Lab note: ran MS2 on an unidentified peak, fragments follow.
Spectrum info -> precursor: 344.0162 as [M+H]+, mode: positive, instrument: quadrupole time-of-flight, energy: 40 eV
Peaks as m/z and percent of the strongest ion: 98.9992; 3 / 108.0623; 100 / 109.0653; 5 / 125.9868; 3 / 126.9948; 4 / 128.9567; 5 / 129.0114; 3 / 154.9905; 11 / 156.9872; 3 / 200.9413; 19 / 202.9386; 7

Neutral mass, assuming [M+H]+: 344.0162 - 1.0073 = 343.0089 Da.
108 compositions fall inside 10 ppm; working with C11H12ClF2NO5S (-1.0 ppm; RDBE 5).
Taking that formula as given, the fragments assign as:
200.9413 C7H2ClO3S+, loss of C4H11F2NO2
126.9948 C6H4ClO+, loss of C5H9F2NO4S
Here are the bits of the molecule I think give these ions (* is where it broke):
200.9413 *c1cc(Cl)cc(S(*)(=O)=O)c1OC
Structure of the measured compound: 5-chloro-3-[(2,2-difluoroethyl)(methyl)sulfamoyl]-2-methoxybenzoic acid, C11H12ClF2NO5S, COc1c(C(=O)O)cc(Cl)cc1S(=O)(=O)N(C)CC(F)F.
